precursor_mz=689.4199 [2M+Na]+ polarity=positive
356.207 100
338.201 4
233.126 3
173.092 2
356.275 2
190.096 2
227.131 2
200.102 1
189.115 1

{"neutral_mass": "333.2165", "formula": "C17H27N5O2", "groups": "amide, piperidine", "smiles": "CCC(=O)N1CCCCC1C(=O)NC(C)c1nnc2n1CCCC2", "name": "1-propanoyl-N-(1-{5H,6H,7H,8H-[1,2,4]triazolo[4,3-a]pyridin-3-yl}ethyl)piperidine-2-carboxamide", "instrument": "Bruker timsTOF Pro 2", "collision_energy": "60 eV", "ccs": "259.1"}
